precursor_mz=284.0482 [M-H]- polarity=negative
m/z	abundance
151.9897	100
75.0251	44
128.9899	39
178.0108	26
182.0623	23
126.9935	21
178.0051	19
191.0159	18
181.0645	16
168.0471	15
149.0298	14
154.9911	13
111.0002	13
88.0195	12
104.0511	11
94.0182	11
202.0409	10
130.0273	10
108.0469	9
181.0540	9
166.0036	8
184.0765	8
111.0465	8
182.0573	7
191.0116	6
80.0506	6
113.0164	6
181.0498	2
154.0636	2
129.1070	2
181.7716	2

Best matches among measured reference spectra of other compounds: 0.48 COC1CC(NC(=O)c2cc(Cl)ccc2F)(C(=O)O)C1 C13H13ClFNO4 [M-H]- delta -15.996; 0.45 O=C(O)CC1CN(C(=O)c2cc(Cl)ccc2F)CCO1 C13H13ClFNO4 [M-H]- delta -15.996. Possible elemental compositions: C6H10ClF2N7O2 (+0.8 ppm), C8H14Cl2FN5O (-1.6 ppm), C13H13ClFNO3 (-4.6 ppm); 42 CHNOPSFCl formulas within 10 ppm. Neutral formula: C13H13ClFNO3. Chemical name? 1-(5-chloro-2-fluorobenzamido)cyclopentane-1-carboxylic acid. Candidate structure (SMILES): O=C(NC1(C(=O)O)CCCC1)c1cc(Cl)ccc1F. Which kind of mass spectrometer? Bruker timsTOF Pro 2. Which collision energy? 60 eV. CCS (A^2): 165.7.
